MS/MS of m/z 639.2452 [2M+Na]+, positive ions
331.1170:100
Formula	C17H16N4O2
Instrument	Bruker timsTOF Pro 2
Collision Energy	40 eV
Ccs	251.2
